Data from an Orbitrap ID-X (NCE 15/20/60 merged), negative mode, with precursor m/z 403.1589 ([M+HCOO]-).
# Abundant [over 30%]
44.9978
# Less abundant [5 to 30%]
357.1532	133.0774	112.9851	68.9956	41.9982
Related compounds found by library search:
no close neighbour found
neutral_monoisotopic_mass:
358.1605
Which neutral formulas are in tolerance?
C19H20F2N4O (+0.5 ppm), C14H32ClN2O2PS (-1.0 ppm), C13H22N6O6 (+1.7 ppm), C12H27ClN4O6 (-3.4 ppm); 35 CHNOPSFCl formulas within 5 ppm
What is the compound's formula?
C19H20F2N4O
Precursor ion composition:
C20H21F2N4O3-
What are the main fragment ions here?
357.1532 C19H19F2N4O-, 133.0774 C8H9N2-, 41.9982 CNO-
Annotated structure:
O=C(NCCc1cnc(C2CC2)nc1)N1CCc2c(F)ccc(F)c2C1
